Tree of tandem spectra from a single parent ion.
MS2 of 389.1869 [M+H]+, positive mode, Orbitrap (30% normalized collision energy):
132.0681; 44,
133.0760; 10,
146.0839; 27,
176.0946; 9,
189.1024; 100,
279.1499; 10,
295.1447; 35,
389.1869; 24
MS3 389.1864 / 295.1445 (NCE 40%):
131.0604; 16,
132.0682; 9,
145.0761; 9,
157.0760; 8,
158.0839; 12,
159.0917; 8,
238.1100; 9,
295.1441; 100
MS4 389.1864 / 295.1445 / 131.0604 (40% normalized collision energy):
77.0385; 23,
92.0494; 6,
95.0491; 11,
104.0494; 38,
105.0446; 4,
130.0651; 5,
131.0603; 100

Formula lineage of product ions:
C24H25N2O3+, minus C6H6O gives C18H19N2O2+, minus C10H12O2 gives C8H7N2+
1. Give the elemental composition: C24H24N2O3
2. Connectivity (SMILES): c1cc(OCC(O)Cn2c(COc3ccccc3)nc3ccccc32)ccc1C
